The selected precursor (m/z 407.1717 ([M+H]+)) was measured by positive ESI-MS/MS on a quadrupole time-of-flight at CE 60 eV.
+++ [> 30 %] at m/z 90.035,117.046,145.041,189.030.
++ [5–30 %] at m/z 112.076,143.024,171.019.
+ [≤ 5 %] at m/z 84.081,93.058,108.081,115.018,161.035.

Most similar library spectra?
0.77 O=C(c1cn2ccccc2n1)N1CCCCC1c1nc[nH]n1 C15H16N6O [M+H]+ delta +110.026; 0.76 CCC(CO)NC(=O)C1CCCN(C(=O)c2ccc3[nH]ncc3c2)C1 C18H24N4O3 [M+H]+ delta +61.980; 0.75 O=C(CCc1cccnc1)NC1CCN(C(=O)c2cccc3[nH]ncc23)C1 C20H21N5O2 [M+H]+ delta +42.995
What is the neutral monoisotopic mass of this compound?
406.1641
Suggest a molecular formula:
C22H22N4O4
Fragment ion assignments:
189.030 C9H5N2O3+, 171.019 C9H3N2O2+, 145.041 C8H5N2O+, 117.046 C7H5N2+, 90.035 C6H4N+
Mass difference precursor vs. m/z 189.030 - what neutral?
C13H18N2O
Sum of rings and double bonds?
14
Deduced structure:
CN(C(=O)C1CCN(C(=O)c2ccc3[nH]nc(C(=O)O)c3c2)CC1)c1ccccc1
